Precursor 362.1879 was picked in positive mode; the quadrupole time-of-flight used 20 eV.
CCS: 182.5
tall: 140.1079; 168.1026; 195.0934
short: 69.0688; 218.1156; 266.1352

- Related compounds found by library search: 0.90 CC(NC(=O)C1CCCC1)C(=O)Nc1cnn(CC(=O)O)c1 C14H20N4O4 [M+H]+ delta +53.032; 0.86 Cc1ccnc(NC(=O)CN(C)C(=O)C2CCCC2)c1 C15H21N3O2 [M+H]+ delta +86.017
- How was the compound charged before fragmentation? [M+H]+
- Best-fit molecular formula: C19H24FN3O3
- Which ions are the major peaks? 195.0934 C10H12FN2O+; 140.1079 C8H14NO+
- Detected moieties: amide; lactam; benzene ring; aryl fluoride
- Proposed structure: CC(NC(=O)C1CCCC1)C(=O)Nc1ccc(F)c(N2CCCC2=O)c1
